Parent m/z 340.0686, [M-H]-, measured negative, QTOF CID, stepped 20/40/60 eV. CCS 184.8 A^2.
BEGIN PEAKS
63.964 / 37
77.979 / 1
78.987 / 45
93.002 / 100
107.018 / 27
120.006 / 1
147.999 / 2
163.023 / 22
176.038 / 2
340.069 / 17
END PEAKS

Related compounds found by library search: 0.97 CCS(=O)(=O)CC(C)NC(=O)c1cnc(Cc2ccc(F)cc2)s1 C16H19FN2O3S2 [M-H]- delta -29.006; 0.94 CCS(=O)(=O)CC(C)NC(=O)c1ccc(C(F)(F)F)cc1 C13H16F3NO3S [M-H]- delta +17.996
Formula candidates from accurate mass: C15H19NO4S2 (+1.0 ppm), C8H16F4N3O5P (-1.4 ppm), C15H14ClF2N3O2 (+4.7 ppm), C18H10F3N3O (-5.0 ppm), C9H15F4NO8 (+7.3 ppm); 88 CHNOPSFCl formulas within 10 ppm
Deduce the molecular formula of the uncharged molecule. C15H19NO4S2
Please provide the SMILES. c1(-c2ccc(C(=O)NC(C)CS(=O)(=O)CC)s2)ccc(C)o1
